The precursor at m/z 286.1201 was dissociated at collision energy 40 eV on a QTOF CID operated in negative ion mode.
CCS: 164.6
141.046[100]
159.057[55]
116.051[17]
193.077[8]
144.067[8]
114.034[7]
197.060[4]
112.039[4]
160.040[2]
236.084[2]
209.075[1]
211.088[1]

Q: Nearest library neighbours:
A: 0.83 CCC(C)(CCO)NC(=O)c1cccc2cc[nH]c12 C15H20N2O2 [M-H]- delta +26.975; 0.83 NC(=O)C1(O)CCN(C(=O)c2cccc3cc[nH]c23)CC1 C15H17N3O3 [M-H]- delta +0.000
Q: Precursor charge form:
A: [M-H]-
Q: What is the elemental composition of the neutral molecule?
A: C15H17N3O3
Q: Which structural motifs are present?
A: amide, methoxy, benzene ring, indole, pyrrolidine
Q: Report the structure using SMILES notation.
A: O(C)C1CC(C(N)=O)N(C(=O)c2cccc3cc[nH]c23)C1
